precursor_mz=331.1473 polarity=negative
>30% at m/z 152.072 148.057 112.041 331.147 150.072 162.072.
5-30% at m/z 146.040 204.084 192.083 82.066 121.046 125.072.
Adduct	[M-H]-
Formula	C18H21FN2O3
Fragments	204.084 C12H11FNO-, 192.083 C11H11FNO-, 162.072 C10H9FN-, 152.072 C8H10NO2-, 150.072 C9H9FN-, 148.057 C9H7FN-, 146.040 C9H5FN-, 82.066 C5H8N-
Smiles	O=C(O)C1CCC(C(=O)N2CCc3ccc(F)cc3C2)N1C1CC1
Name	1-cyclopropyl-5-(7-fluoro-1,2,3,4-tetrahydroisoquinoline-2-carbonyl)pyrrolidine-2-carboxylic acid
Instrument	Bruker timsTOF Pro 2
Collision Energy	40 eV
Ccs	176.7
